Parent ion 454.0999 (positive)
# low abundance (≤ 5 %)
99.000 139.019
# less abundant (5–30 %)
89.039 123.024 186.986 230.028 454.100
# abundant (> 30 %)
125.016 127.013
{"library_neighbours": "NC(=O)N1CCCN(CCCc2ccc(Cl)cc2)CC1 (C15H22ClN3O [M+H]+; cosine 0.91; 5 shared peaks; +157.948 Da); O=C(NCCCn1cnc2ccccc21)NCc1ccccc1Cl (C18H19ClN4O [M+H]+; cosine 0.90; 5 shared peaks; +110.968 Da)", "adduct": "[M+H]+", "candidate_formulas": "C20H21ClFN3O4S (+0.2 ppm), C16H25ClF4NO3PS (+1.9 ppm), C19H10F3N9O2 (+3.7 ppm), C16H14F3N9O2S (-3.8 ppm), C11H17F6N9S2 (-5.8 ppm); 325 CHNOPSFCl formulas within 10 ppm", "formula": "C20H21ClFN3O4S", "rdbe": "11", "groups": "amide, lactam, sulfonamide, benzene ring, piperazine, aryl fluoride, aryl chloride", "smiles": "CCNS(=O)(=O)c1ccc(F)c(C(=O)N2CCN(Cc3cccc(Cl)c3)C(=O)C2)c1", "instrument": "Bruker timsTOF Pro 2", "collision_energy": "20/40/60 eV combined", "ccs": "193.4"}
